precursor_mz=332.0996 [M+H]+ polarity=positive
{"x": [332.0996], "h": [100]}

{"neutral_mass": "331.0925", "candidate_formulas": "C15H17N5S2 (-0.6 ppm), C16H23Cl2NS (-1.5 ppm), C14H13N5O5 (+2.0 ppm), C15H9N9O (-2.1 ppm), C12H18N3O6P (-3.0 ppm); 33 CHNOPSFCl formulas within 5 ppm", "formula": "C15H17N5S2", "instrument": "Orbitrap ID-X", "collision_energy": "NCE 20"}
